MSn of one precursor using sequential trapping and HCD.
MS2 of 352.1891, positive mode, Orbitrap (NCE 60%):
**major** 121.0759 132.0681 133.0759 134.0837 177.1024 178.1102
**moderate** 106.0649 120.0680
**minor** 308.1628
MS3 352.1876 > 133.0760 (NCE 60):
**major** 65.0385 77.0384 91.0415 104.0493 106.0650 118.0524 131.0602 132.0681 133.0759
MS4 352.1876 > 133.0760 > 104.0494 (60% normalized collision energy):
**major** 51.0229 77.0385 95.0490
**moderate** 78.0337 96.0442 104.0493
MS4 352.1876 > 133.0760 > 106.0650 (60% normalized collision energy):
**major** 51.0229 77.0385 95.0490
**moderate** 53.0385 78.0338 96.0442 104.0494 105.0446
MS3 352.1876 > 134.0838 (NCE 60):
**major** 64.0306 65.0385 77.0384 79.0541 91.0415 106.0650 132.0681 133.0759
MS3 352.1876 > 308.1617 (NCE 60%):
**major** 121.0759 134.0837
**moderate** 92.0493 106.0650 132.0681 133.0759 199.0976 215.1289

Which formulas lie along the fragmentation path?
C18H22N7O+ -(C10H13N5O)-> C8H9N2+ -(CH3N)-> C7H6N+
C18H22N7O+ -(C10H13N5O)-> C8H9N2+ -(CHN)-> C7H8N+
C18H22N7O+ -(C10H12N5O)-> C8H10N2+
C18H22N7O+ -(C2H4O)-> C16H18N7+
Q: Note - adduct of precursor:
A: [M+H]+
Q: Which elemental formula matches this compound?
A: C18H21N7O
Q: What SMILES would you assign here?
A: Cc1cnn(-c2cc(NCc3ccnc(N4CCOCC4)c3)ncn2)c1
